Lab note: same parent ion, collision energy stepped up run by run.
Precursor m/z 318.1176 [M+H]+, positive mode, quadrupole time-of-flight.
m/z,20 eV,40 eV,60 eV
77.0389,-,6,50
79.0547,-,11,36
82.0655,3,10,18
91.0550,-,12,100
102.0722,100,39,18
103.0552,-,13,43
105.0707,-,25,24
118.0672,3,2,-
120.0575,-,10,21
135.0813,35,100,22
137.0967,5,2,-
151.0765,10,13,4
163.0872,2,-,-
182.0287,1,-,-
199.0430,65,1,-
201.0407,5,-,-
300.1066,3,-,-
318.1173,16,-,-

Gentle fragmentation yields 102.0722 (C5H9FN+) as the main ion, while stronger fragmentation makes 91.0550 (C4H8FO+) the main ion.
{"fragments": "120.0575 C8H8O+; 105.0707 C5H10FO+; 103.0552 C5H8FO+; 102.0722 C5H9FN+; 91.0550 C4H8FO+; 82.0655 C5H8N+; 77.0389 C6H5+", "formula": "C14H20FNO4S", "smiles": "Cc1cc(OC)c(C)cc1S(=O)(=O)N1CC(F)CC1CO"}
